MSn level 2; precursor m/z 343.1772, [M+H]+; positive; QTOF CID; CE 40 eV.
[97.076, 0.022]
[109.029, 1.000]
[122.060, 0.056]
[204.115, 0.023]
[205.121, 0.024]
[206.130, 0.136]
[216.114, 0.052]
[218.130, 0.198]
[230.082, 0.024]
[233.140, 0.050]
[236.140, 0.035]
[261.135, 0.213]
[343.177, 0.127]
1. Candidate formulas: C18H22N4O3 (+2.1 ppm), C16H27N2O4P (-2.7 ppm), C9H27N8O2PS (-4.7 ppm); 47 CHNOPSFCl formulas within 10 ppm
2. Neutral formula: C18H22N4O3
3. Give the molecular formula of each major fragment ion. 261.135 C13H17N4O2+; 233.140 C12H17N4O+; 218.130 C12H16N3O+; 216.114 C12H14N3O+; 206.130 C11H16N3O+; 122.060 C7H8NO+; 109.029 C6H5O2+
4. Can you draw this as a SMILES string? Cc1ccoc1C(=O)N1CCC(c2cc(O)nc(N3CCCC3)n2)C1
